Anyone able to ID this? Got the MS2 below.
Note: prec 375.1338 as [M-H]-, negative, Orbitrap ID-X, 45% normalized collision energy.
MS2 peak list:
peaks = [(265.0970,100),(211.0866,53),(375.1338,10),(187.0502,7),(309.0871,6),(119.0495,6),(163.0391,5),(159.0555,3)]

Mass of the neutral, [M-H]- basis: 375.1338 + 1.0073 = 376.1411 Da
With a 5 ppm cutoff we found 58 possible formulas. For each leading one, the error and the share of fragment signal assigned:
C16H21N6O3P -0.5 ppm, 97%
C15H17FN8O3 +0.8 ppm, 97%
C17H21ClN6O2 -1.0 ppm, 94%
C12H18F2N8O4 -2.2 ppm, 97%
C22H20N2O4 -3.3 ppm, 100%
Final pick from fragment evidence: C22H20N2O4, at -3.3 ppm, RDBE 14.
Reading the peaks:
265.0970 C16H13N2O2-, loss of C6H6O2
211.0866 C13H11N2O-, loss of C9H8O3
163.0391 C9H7O3-, loss of C13H12N2O
159.0555 C9H7N2O-, loss of C13H12O3
119.0495 C8H7O-, loss of C14H12N2O3
Possible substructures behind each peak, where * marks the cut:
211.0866 *Nc1cccc(NC(=O)c2ccccc2)c1
163.0391 *C(=O)C1C2CC3OC(=O)C1C3C2
What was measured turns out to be O=C(Nc1cccc(NC(=O)C2C3CC4OC(=O)C2C4C3)c1)c1ccccc1, i.e. C22H20N2O4.
